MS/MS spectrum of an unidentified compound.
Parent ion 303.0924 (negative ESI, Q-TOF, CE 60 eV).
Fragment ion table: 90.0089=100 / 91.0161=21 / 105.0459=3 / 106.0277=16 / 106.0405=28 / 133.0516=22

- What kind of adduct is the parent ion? [M-H]-
- Formula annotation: C14H16N4O2S
- Output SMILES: CC(C)n1cc(C#N)c(NS(=O)(=O)Cc2ccccc2)n1
